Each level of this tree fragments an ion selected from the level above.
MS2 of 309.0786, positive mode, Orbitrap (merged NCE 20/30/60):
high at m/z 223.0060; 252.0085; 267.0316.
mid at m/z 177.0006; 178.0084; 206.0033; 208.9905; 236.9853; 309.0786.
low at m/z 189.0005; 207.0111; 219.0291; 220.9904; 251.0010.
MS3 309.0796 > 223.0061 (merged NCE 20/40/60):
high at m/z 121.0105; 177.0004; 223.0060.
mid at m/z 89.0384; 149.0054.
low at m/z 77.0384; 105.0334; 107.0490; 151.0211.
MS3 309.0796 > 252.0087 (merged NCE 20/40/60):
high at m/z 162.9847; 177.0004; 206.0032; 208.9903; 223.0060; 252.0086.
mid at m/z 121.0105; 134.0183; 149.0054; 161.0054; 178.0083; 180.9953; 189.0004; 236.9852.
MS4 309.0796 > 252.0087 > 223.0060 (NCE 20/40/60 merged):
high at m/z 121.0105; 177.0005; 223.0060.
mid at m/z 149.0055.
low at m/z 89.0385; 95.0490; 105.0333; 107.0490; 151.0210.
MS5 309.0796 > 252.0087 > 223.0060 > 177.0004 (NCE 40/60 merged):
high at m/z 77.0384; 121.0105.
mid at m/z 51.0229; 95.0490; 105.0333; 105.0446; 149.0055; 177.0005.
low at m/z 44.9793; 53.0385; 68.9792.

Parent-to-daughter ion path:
C15H17O5S+ -(C5H10O)-> C10H7O4S+
C15H17O5S+ -(C4H9)-> C11H8O5S+ -(CHO)-> C10H7O4S+ -(CH2O2)-> C9H5O2S+
Q: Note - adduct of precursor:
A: [M+H]+
Q: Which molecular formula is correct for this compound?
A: C15H16O5S
Q: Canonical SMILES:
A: COc1ccc2cc(C(=O)OC(C)C)sc(=O)c2c1OC
